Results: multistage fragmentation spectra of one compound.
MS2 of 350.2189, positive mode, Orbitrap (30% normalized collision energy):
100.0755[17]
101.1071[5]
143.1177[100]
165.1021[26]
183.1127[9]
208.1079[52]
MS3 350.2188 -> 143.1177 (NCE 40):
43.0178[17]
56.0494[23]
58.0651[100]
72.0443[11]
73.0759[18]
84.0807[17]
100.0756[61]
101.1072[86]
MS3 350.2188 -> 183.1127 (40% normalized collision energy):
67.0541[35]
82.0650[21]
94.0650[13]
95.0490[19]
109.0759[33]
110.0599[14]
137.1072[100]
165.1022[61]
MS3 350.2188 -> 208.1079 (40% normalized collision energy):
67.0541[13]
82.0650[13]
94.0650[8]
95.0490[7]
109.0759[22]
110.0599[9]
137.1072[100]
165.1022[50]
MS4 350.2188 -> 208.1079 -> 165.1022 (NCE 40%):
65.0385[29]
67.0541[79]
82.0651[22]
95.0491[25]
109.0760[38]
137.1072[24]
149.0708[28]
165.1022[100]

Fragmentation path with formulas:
C17H28N5O3+ -(C10H13N3O2)-> C7H15N2O+
C17H28N5O3+ -(C8H13N3O)-> C9H15N2O2+
C17H28N5O3+ -(C7H14N2O)-> C10H14N3O2+ -(CHNO)-> C9H13N2O+
ADDUCT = [M+H]+
FORMULA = C17H27N5O3
SMILES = CCc1n[nH]c(=O)c(CNC(=O)N2CCCN(C(C)=O)CC2)c1CC
